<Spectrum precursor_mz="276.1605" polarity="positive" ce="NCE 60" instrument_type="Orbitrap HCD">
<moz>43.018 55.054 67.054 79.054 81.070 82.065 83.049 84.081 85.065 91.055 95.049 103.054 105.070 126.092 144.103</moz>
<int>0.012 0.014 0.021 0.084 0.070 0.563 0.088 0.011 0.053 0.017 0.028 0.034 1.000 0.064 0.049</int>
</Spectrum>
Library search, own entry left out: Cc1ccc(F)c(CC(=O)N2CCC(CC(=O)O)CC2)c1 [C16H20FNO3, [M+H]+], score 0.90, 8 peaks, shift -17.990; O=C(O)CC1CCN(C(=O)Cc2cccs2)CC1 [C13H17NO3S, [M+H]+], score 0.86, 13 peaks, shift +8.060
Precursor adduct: [M+H]+
Enter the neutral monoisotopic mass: 275.1521
Top-ranked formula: C16H21NO3
Parent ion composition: C16H22NO3+
Any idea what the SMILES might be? Cc1ccccc1CC(=O)N1CCC(CC(=O)O)CC1
